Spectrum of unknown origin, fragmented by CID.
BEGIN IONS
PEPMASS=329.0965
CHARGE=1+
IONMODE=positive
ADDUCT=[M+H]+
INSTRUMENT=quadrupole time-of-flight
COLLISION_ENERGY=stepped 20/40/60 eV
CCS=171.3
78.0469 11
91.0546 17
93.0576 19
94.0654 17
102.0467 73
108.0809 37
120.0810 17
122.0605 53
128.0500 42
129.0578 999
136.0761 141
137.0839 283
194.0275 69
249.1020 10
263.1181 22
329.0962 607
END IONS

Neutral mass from [M+H]+: 329.0965 - 1.0073 = 328.0892 Da.
Mass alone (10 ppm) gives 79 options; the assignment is C17H16N2O3S, error +3.2 ppm, RDBE 11.
The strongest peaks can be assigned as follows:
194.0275 C9H8NO2S+, loss of C8H9NO
137.0839 C8H11NO+, loss of C9H6NO2S
136.0761 C8H10NO+, loss of C9H7NO2S
129.0578 C9H7N+, loss of C8H10NO3S
128.0500 C9H6N+, loss of C8H11NO3S
122.0605 C7H8NO+, loss of C10H9NO2S
102.0467 C8H6+, loss of C9H11N2O3S
Candidate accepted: c1ccc2ncccc2c1S(=O)(=O)Nc1ccc(C)c(O)c1C, C17H16N2O3S.
Caveat: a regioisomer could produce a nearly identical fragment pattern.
